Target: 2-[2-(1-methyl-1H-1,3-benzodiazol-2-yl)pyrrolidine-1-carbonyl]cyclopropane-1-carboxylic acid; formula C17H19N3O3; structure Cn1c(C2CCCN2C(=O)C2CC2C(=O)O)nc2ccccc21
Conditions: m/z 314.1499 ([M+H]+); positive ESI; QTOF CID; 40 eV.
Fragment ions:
| m/z | rel. int. |
|---|---|
| 70.0658 | 83 |
| 113.0236 | 38 |
| 133.0764 | 200 |
| 157.0763 | 20 |
| 169.0764 | 63 |
| 170.0842 | 169 |
| 183.0921 | 32 |
| 185.1077 | 999 |
Ion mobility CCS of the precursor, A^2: 177.6
